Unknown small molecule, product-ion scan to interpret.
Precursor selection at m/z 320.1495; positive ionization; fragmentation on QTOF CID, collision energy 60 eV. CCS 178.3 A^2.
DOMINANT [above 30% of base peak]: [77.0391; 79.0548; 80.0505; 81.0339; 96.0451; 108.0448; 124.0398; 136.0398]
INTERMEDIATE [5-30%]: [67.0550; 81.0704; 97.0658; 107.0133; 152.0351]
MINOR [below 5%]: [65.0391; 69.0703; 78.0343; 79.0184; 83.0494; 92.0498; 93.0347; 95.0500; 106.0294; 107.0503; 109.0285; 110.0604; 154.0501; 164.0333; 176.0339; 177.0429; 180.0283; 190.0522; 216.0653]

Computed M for [M+H]+: 320.1495 - 1.0073 = 319.1422
37 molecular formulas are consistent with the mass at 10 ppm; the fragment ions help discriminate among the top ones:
C17H21NO5 +0.8 ppm, 100%
C15H23F2NO2S +1.5 ppm, 100%
C10H18FN7O4 +5.6 ppm, 100%
C13H17N7O3 +9.2 ppm, 100%
Explained-intensity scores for C17H21NO5 and C13H17N7O3 are indistinguishable; the molecular formula is C17H21NO5 (+0.8 ppm, RDBE 8).
My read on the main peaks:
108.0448 C6H6NO+, loss of C11H16O4
81.0339 C5H5O+, loss of C12H17NO4
80.0505 C5H6N+, loss of C12H16O5
79.0548 C6H7+, loss of C11H15NO5
77.0391 C6H5+, loss of C11H17NO5; phenyl
Product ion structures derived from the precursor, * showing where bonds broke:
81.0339 *CC1CCC(*)O1
Taken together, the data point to 3-{7-oxabicyclo[2.2.1]heptane-2-amido}-4-(propan-2-yloxy)benzoic acid (C17H21NO5; CC(C)Oc1ccc(C(=O)O)cc1NC(=O)C1CC2CCC1O2).
